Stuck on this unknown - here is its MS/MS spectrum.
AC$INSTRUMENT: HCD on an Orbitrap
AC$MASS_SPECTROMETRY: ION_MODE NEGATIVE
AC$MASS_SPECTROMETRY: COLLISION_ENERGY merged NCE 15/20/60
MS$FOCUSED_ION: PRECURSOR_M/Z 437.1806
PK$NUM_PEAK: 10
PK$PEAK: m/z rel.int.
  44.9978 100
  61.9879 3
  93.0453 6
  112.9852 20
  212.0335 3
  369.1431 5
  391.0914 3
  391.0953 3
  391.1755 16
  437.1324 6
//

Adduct [M+HCOO]- -> M = 437.1806 - 44.9982 = 392.1824 Da
Candidates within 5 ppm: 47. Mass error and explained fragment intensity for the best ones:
C20H23F3N4O 0.0 ppm, 96%
C15H29FN6OS2 -1.1 ppm, 96%
C18H28N6S2 +1.8 ppm, 94%
C13H20F4N10 +3.9 ppm, 94%
NOTE: C20H23F3N4O and C15H29FN6OS2 tie on coverage -> reporting C20H23F3N4O (0.0 ppm, RDBE 10)
How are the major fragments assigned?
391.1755 C20H22F3N4O-, loss of formic acid from the adduct (CH2O2)
212.0335 C10H5F3NO-, loss of C11H19N3O2
93.0453 C5H5N2-, loss of C16H19F3N2O3
In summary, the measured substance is O=C(c1ccc(C(F)(F)F)cc1N1CCCC1)N1CCC(c2cn[nH]c2)CC1, of composition C20H23F3N4O.
